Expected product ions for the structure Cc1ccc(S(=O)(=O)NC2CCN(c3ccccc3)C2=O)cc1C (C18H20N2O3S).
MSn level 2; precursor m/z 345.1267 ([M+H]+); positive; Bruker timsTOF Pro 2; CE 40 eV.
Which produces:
105.0702=100 [C8H9+]
153.0371=57 [C8H9OS+]
106.0674=24
79.0547=14 [C6H7+]
77.0390=9 [C6H5+]
103.0548=9 [C8H7+]
125.0424=7 [C7H9S+]
91.0546=6 [C7H7+]
133.0759=4 [C8H9N2+]
175.0869=3 [C10H11N2O+]
119.0863=3
169.0324=2 [C8H9O2S+]
